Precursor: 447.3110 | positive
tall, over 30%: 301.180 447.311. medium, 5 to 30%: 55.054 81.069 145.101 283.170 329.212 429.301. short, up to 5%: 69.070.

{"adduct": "[M+H-H2O]+", "neutral_mass": "464.3138", "formula": "C27H44O6", "neutral_losses": "H2O (water) to 429.301", "np_class": "Terpenoids; Steroids; Ecdysteroids", "groups": "ketone, alcohol, steroid-type tetracycle", "name": "Ponasterone A", "smiles": "CC(C)CCC(O)C(C)(O)C1CCC2(O)C3=CC(=O)C4CC(O)C(O)CC4(C)C3CCC12C", "reported_from": "Taxus cuspidata, Taxus brevifolia, among others", "instrument": "Orbitrap ID-X", "collision_energy": "NCE 20/30/60 merged"}
